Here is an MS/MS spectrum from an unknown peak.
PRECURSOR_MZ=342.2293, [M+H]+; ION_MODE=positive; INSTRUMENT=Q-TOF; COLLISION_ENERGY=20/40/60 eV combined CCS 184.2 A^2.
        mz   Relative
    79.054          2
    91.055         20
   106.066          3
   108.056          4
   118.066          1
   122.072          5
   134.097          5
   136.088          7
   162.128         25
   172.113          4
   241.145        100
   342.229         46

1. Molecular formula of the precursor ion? C19H28N5O+
2. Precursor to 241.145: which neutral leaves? C5H11NO
3. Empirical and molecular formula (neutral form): C19H27N5O
4. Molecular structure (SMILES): CCN(CC)C(=O)C(c1ccccc1)N1CCC(c2nnc[nH]2)CC1
5. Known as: N,N-diethyl-2-phenyl-2-[4-(4H-1,2,4-triazol-3-yl)piperidin-1-yl]acetamide
